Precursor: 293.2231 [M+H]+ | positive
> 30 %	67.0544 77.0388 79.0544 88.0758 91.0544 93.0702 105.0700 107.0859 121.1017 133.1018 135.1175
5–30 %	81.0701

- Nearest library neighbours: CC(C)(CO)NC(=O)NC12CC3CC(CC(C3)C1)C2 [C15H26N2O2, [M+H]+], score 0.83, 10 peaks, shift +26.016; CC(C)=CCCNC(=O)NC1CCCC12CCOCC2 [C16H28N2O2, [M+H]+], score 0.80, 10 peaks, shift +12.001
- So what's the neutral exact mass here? 292.2151
- Neutral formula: C17H28N2O2
- What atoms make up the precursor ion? C17H29N2O2+
- What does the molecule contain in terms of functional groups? amide; secondary amine; morpholine
- Putative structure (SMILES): O=C(CCNC1CC2CC1C1CCCC21)N1CCOCC1
- MS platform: Bruker timsTOF Pro 2
- CE: 60 eV
- CCS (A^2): 176.4
